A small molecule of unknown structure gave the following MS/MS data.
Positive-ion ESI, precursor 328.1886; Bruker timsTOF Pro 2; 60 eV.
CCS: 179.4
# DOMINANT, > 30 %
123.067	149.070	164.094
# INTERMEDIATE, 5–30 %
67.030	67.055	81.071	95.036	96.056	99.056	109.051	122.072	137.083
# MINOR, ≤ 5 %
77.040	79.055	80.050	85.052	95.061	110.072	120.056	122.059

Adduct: [M+H]+
Fragments: 164.094 C7H10N5+; 149.070 C8H9N2O+; 122.072 C6H8N3+
Formula: C16H21N7O
Groups: aniline nitrogen, pyrimidine
Smiles: CCc1cc(NC2CCC(Cc3nnc(C)o3)C2)n2ncnc2n1
